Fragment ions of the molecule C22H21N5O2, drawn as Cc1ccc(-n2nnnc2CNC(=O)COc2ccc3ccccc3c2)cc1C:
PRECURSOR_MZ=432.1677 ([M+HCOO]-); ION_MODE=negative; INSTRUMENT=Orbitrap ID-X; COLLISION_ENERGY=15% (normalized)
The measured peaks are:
TALL (over 30%):
386.1613 [C22H20N5O2-]
MEDIUM (5 to 30%):
343.1441, 145.0765, 143.0495, 44.9976
SHORT (up to 5%):
328.1558, 178.0865
